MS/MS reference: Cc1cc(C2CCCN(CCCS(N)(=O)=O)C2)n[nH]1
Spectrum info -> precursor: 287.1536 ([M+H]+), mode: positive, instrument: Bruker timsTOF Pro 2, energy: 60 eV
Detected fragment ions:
#peak_mz	Abund	Ion
70.0658	19	C4H8N+
82.0651	18	C5H8N+
95.0605	100	C5H7N2+
109.0766	18	C6H9N2+
133.0768	21	C8H9N2+
135.0921	37	C8H11N2+
149.1074	18	C9H13N2+
178.1344	14	C10H16N3+
CCS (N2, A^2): 161.7
